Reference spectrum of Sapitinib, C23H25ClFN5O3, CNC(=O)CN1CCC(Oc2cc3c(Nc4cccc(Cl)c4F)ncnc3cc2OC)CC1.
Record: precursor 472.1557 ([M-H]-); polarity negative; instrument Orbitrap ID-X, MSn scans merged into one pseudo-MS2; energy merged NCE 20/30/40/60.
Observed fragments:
    115.0301=19
    219.0433=8
    226.0171=16
    254.0119=20
    255.0197=31
    268.0273=28
    282.0065=12 = C14H5ClN3O2-
    283.0144=100
    296.0220=24
    297.0296=9
    298.0377=68
    365.0796=13 = C19H14ClN4O2-
    452.1478=54 = C23H23ClN5O3-
    472.1538=55 = C23H24ClFN5O3-
